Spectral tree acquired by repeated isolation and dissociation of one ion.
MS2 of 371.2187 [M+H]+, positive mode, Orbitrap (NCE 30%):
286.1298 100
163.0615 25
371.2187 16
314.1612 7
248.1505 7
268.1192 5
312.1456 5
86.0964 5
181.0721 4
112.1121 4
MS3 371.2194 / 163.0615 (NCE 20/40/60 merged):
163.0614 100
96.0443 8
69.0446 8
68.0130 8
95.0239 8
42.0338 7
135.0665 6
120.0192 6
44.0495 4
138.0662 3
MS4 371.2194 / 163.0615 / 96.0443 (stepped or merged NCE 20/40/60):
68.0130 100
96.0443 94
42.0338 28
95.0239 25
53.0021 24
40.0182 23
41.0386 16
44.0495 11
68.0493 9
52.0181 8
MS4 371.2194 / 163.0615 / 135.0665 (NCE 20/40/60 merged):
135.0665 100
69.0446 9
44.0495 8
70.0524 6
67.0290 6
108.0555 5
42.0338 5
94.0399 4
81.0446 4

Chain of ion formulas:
C19H27N6O2+, minus C12H20N2O gives C7H7N4O+, minus CO gives C6H7N4+
{"formula": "C19H26N6O2", "smiles": "COc1ccc(NC(=O)c2cnc(N3CCN(C(C)C)CC3)nc2N)cc1"}
